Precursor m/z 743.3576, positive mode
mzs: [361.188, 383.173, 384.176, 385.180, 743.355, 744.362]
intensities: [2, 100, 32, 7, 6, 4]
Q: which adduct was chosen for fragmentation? [2M+Na]+
Identify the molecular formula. C23H24N2O2
Which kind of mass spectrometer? Bruker timsTOF Pro 2
Energy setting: 20 eV
Collision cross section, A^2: 262.6
